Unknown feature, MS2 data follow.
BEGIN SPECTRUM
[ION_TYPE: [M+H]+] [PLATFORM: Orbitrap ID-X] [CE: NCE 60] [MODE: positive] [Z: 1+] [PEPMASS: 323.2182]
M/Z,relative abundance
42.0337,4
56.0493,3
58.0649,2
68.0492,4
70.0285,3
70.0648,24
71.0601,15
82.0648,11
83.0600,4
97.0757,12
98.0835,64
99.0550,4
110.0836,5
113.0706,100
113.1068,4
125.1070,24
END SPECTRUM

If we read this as [M+H]+, the neutral should be 323.2182 - 1.0073 = 322.2109 Da.
5 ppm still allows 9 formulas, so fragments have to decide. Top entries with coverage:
C10H27ClN10 +0.2 ppm, 62%
C15H34N2OS2 -1.0 ppm, 41%
C14H30N2O6 +1.7 ppm, 41%
C15H26N6O2 -2.5 ppm, 100%
C23H27F +3.9 ppm, 0%
Discriminating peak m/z 113.0706: C15H26N6O2 explains as C5H9N2O+; C10H27ClN10 has no candidate.
Note: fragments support C15H26N6O2 best. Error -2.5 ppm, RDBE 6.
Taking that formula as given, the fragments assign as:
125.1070 C7H13N2+, loss of C8H14N4O2
113.0706 C5H9N2O+, loss of C10H18N4O
98.0835 C5H10N2+, loss of C10H17N4O2
97.0757 C5H9N2+, loss of C10H18N4O2
82.0648 C5H8N+, loss of C10H19N5O2
71.0601 C3H7N2+, loss of C12H20N4O2
70.0648 C4H8N+, loss of C11H19N5O2
Suggested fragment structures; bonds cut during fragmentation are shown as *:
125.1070 *CCN1CCN(C*)CC1
113.0706 *CCN1CCNC1=O
Note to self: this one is CC(C)c1nc(CN2CCN(CCN3CCNC3=O)CC2)no1, C15H26N6O2.
